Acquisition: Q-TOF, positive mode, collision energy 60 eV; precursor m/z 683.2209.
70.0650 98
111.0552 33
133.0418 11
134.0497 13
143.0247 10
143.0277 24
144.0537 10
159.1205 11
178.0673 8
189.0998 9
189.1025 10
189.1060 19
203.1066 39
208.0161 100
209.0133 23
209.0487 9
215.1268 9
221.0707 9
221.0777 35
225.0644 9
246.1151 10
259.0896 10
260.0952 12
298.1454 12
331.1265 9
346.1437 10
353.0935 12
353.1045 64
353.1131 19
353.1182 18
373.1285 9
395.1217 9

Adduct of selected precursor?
[2M+Na]+
What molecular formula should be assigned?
C16H18N4O2S
Note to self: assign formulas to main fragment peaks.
353.1045 C16H18N4NaO2S+; 143.0277 C5H7N2OS+; 111.0552 C5H7N2O+
What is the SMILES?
c1(SC(C)c2nnc(C)o2)nnc(-c2ccc(C(C)C)cc2)o1
